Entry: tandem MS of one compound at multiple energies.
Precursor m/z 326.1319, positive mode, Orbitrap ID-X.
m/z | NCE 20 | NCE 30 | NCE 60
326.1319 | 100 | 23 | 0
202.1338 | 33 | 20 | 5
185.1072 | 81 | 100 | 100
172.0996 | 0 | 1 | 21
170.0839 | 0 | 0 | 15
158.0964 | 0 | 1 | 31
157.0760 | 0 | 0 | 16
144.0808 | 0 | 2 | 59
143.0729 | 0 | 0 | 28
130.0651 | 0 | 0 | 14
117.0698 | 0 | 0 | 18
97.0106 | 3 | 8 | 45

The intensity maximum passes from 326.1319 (C18H20N3OS+) at low energy to 185.1072 (C12H13N2+) at high energy.
Adduct: [M+H]+
Formula: C18H19N3OS
Smiles: C(CNC(=O)Cc1ccsc1)c1ccc(-c2cnn(C)c2)cc1
